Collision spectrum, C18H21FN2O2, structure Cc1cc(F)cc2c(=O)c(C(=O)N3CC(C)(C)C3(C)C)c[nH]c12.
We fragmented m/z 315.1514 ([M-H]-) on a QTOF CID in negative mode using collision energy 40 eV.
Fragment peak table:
LARGE, over 30% at m/z 175.044 / 176.051 / 189.060.
MEDIUM, 5 to 30% at m/z 147.049 / 203.039 / 231.058 / 232.066 / 259.089 / 315.152.
